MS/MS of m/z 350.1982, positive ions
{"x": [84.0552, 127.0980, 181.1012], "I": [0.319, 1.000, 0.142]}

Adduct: [M+H]+
Neutral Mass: 349.1903
Candidate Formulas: C20H23N5O (+1.9 ppm), C12H27F4N5S (-4.0 ppm), C17H27N5OS (-7.8 ppm); 29 CHNOPSFCl formulas within 10 ppm
Formula: C20H23N5O
Smiles: Cc1cccc(-c2ccc(CNC(=O)N(C)Cc3ncnn3C)cc2)c1
Name: 3-methyl-3-[(1-methyl-1H-1,2,4-triazol-5-yl)methyl]-1-({3'-methyl-[1,1'-biphenyl]-4-yl}methyl)urea
Instrument: Bruker timsTOF Pro 2
Collision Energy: 20 eV
Ccs: 194.3
